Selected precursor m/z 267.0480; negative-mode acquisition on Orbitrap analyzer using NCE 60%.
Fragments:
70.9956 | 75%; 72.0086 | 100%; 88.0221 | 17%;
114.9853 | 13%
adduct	[M-H]-
formula	C8H16N2O4S2
class	Amino acids, peptides, and analogues
smiles	NC(CCSSCCC(N)C(=O)O)C(=O)O
main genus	Homo
